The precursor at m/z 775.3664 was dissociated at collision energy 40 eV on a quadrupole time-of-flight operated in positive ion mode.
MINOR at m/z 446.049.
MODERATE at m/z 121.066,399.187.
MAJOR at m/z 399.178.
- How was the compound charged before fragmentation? [2M+Na]+
- Which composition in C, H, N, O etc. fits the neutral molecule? C22H24N4O2
- Annotated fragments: 399.178 C22H24N4NaO2+; 121.066 C8H9O+
- Candidate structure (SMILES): O=C(CCCc1ccccc1)N1CCN(C(=O)c2ccc3[nH]cnc3c2)CC1
- Which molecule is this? 1-[4-(1H-1,3-benzodiazole-5-carbonyl)piperazin-1-yl]-4-phenylbutan-1-one
